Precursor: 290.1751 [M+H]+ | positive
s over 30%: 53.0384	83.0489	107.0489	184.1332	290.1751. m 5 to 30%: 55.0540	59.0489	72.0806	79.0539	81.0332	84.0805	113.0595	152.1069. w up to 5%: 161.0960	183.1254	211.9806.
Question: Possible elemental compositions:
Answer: C17H23NO3 (+0.1 ppm), C10H23N7OS (-2.3 ppm), C12H24ClN5O (+3.1 ppm), C12H23F4NO2 (+4.6 ppm); 8 CHNOPSFCl formulas within 5 ppm
Question: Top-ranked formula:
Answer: C17H23NO3
Question: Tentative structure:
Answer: COC(=O)C1(CN2Cc3ccccc3OC(C)(C)C2)CC1
Question: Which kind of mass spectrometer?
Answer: Orbitrap ID-X
Question: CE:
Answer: NCE 20/30/60 merged
